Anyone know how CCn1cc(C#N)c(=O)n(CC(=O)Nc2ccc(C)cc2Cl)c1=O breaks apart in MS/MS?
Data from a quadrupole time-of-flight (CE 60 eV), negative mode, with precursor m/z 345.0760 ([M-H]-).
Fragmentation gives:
  81.993 (45)
  95.061 (21) C5H7N2-
  104.051 (52) C7H6N-
  107.025 (26) C5H3N2O-
  107.049 (9)
  140.027 (100) C7H7ClN-
  164.048 (37)
  166.008 (11) C8H5ClNO-
  179.063 (5)
  223.028 (24)
  224.022 (10)
